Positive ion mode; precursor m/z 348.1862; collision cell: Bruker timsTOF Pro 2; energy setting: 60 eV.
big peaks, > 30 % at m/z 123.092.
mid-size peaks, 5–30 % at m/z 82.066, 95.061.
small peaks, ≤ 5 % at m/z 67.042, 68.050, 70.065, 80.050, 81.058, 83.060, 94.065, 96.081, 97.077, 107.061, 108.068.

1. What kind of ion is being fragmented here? [M+H]+
2. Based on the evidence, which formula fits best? C17H25N5OS
3. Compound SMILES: CCc1nn(C)cc1CN1CCC(NC(C)=O)(c2nc(C)cs2)C1
